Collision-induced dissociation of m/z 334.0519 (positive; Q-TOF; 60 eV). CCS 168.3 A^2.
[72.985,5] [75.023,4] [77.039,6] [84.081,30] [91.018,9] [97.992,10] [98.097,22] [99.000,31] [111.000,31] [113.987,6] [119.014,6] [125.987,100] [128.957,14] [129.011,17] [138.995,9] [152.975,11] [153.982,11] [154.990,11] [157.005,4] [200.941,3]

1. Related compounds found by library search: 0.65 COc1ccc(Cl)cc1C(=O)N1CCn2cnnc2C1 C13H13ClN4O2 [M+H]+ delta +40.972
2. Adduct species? [M+H]+
3. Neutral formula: C13H16ClNO5S
4. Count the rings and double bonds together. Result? 6
5. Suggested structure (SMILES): COc1c(C(=O)O)cc(Cl)cc1S(=O)(=O)N1CCC(C)C1
